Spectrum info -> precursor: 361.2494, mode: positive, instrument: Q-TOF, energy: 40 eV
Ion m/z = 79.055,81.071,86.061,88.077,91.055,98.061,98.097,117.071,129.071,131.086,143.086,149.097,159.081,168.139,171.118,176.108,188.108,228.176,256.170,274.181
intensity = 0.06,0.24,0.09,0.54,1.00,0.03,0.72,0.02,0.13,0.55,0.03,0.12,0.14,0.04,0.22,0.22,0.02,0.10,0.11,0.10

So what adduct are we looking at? [M+H]+
Molecular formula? C21H32N2O3
Going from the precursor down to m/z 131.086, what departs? C11H22N2O3
Structure, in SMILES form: CC(O)(CCc1ccccc1)C(=O)NCC1(N2CCOCC2)CCCC1
Known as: 2-hydroxy-2-methyl-N-{[1-(morpholin-4-yl)cyclopentyl]methyl}-4-phenylbutanamide
